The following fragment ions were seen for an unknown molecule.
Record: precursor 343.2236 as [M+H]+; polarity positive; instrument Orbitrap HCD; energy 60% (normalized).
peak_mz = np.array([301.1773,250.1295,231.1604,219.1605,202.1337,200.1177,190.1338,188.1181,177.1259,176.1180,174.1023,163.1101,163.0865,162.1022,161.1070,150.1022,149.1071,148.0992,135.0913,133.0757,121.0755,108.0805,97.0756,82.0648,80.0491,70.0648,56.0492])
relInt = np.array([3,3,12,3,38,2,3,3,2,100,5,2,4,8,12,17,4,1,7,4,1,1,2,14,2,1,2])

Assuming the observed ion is [M+H]+, M is 343.2236 - 1.0073 = 342.2163 Da.
Tolerance 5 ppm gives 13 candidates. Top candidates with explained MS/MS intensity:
C18H34N2S2 -0.1 ppm, 14%
C18H26N6O -1.4 ppm, 99%
C15H27FN6O2 -4.8 ppm, 75%
C18H26N6O accounts for the largest share of fragment intensity and is selected (-1.4 ppm, RDBE 9).
Given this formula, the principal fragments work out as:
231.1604 C13H19N4+, loss of C5H8N2O
202.1337 C12H16N3+, loss of C6H11N3O
176.1180 C10H14N3+, loss of C8H13N3O
174.1023 C10H12N3+, loss of C8H15N3O
162.1022 C9H12N3+, loss of C9H15N3O
161.1070 C10H13N2+, loss of C8H14N4O
150.1022 C8H12N3+, loss of C10H15N3O
135.0913 C8H11N2+, loss of C10H16N4O
82.0648 C5H8N+, loss of C13H19N5O
Candidate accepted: Cc1nc2c(c(N3CCN(Cc4nc(C(C)C)no4)CC3)n1)CCC2, C18H26N6O.
